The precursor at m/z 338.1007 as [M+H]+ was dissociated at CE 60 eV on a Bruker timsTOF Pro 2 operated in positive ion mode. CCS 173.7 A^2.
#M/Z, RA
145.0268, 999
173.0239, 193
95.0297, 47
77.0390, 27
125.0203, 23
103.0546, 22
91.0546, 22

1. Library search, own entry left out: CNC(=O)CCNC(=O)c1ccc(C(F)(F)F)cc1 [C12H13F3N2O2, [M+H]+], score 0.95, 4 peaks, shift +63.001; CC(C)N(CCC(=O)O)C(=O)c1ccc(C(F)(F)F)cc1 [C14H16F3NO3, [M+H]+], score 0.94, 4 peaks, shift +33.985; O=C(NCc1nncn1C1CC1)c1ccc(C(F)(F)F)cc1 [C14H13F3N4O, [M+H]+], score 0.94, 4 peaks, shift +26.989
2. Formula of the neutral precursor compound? C17H14F3NO3
3. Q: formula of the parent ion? C17H15F3NO3+
4. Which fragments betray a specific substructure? 77.0390 = phenyl
5. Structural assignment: O=C(NCC1COc2ccccc2O1)c1ccc(C(F)(F)F)cc1
